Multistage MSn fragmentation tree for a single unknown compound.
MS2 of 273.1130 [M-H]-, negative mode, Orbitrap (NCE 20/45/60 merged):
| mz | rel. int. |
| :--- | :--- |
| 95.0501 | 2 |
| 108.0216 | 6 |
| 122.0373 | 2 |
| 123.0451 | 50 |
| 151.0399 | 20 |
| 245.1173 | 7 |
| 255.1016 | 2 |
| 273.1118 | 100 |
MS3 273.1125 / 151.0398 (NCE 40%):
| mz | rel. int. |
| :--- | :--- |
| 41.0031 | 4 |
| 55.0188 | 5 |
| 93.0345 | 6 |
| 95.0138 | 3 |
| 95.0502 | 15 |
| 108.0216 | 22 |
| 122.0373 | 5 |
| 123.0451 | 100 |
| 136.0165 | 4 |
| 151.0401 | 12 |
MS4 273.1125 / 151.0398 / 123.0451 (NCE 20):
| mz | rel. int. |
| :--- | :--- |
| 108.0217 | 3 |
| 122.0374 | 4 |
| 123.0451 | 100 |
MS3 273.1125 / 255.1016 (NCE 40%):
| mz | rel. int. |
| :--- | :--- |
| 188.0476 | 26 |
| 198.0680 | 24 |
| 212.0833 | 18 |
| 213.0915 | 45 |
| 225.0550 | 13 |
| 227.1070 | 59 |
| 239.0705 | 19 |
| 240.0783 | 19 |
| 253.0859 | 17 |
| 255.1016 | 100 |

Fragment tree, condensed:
C16H17O4-, minus C8H10O gives C8H7O3-, minus CO gives C7H7O2-
C16H17O4-, minus H2O gives C16H15O3-
1. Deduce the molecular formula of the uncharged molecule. C16H18O4
2. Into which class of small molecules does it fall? Organic oxygen compounds > Organooxygen compounds > Carbonyl compounds
3. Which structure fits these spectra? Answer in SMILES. CC1=C(O)C(=O)C23CC(=O)CCC2C=CC(C)C3C1=O
